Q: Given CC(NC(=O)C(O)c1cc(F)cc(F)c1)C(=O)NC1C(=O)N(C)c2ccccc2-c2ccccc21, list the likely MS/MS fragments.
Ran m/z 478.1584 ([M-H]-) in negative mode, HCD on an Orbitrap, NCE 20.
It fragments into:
98.0244 8 C4H4NO2-
113.0206 3 C6H3F2-
127.0508 40 C5H7N2O2-
143.0310 10 C7H5F2O-
186.0366 9
196.0570 2
222.0362 14
237.1023 21 C15H13N2O-
240.0468 49
271.0887 46
277.0973 3 C17H13N2O2-
308.1389 7 C18H18N3O2-
334.1180 6 C19H16N3O3-
421.1349 6 C24H19F2N2O3-
478.1561 100 C26H22F2N3O4-
